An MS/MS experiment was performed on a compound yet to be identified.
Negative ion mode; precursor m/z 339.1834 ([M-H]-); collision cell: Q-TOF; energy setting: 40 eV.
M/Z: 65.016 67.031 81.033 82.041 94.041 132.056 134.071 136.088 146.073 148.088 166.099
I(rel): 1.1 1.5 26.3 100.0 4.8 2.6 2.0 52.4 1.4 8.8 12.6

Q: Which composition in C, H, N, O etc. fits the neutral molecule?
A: C19H24N4O2
Q: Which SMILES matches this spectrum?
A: O=C(NCc1ccc(C2CC2)cc1)Nc1ccnn1CC1CCOC1
